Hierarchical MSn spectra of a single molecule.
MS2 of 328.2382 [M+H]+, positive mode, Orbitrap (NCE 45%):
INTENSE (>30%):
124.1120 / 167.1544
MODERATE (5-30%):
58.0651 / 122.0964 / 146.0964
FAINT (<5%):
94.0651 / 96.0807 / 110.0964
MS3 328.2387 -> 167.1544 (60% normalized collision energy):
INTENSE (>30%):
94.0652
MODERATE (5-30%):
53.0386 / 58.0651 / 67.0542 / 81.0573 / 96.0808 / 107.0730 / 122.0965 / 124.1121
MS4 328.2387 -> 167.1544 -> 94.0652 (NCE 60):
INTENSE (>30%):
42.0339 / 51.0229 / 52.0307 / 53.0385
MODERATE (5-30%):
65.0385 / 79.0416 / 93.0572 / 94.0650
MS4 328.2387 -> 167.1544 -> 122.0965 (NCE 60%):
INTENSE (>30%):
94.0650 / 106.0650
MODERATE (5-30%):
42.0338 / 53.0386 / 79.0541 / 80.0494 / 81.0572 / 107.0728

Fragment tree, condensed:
C20H30N3O+ -(C10H11NO)-> C10H19N2+ -(C4H11N)-> C6H8N+
C20H30N3O+ -(C10H11NO)-> C10H19N2+ -(C2H7N)-> C8H12N+
Give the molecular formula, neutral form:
C20H29N3O
Annotation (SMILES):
CN1CCCC2(CCN(CC(=O)Nc3ccc4c(c3)CCC4)C2)C1
